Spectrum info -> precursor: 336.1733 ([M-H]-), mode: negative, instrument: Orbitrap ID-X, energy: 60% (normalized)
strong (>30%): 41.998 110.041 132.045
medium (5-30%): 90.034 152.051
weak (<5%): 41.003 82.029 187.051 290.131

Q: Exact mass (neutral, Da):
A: 337.1802
Q: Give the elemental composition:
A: C17H24FN3O3
Q: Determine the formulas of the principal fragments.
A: 132.045 C8H6NO-, 110.041 C6H5FN-, 41.998 CNO-
Q: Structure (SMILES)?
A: CCC(CO)N1CCN(C(=O)c2cc(NC(C)=O)ccc2F)CC1
